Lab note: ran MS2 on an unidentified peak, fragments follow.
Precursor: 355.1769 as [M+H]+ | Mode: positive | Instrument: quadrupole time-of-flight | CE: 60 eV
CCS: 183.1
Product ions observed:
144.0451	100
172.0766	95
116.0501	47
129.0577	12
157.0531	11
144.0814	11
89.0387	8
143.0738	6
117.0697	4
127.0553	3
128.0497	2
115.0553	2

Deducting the [M+H]+ adduct from the precursor gives 355.1769 - 1.0073 = 354.1696 Da.
There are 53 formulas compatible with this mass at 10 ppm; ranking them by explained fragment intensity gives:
C12H22N10OS -0.7 ppm, 100%
C19H22N4O3 +1.2 ppm, 100%
C16H23FN4O4 -2.0 ppm, 100%
Equal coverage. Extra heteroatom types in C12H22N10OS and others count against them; C19H22N4O3 stands (+1.2 ppm, RDBE 11).
Here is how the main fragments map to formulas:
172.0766 C11H10NO+, loss of C8H13N3O2
144.0814 C10H10N+, loss of C9H13N3O3
144.0451 C9H6NO+, loss of C10H17N3O2
143.0738 C10H9N+, loss of C9H14N3O3
129.0577 C9H7N+, loss of C10H16N3O3
116.0501 C8H6N+, loss of C11H17N3O3
Candidate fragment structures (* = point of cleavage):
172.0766 *C(=O)c1cn(CC)c2ccccc12
144.0814 *c1cn(CC)c2ccccc12
144.0451 *C(=O)c1cn(*)c2ccccc12
143.0738 *c1cn(CC)c2ccccc12
Pretty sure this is CCn1cc(C(=O)N2CC(C)OC(c3nnc(C)o3)C2)c2ccccc21 - formula checks out as C19H22N4O3.
A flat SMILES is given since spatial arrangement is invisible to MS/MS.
